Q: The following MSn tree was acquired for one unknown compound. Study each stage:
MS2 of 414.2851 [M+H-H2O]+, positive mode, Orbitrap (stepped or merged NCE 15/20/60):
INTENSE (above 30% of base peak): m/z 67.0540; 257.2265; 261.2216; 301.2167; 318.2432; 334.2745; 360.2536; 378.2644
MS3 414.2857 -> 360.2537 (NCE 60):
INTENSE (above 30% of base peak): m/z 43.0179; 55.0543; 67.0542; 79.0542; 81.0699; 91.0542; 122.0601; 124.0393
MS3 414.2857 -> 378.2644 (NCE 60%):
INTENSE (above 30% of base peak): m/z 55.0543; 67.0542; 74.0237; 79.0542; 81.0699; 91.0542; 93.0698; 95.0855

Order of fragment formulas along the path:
C22H40NO6+ -(H6O3)-> C22H34NO3+
C22H40NO6+ -(H4O2)-> C22H36NO4+
What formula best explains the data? C22H41NO7. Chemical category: Sphingolipids / Ceramides. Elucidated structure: CCCCCCC(O)CCCCCCC=CC(O)C(O)C(O)C(NC(C)=O)C(=O)O. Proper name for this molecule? Sphingofungin D.
